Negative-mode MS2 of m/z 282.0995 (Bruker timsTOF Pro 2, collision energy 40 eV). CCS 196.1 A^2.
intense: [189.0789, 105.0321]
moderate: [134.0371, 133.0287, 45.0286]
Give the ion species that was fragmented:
[M-H]-
Determine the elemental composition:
C14H13N5O2
What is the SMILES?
Cn1cc(C2CC2c2nc(-c3cncc(O)c3)no2)cn1
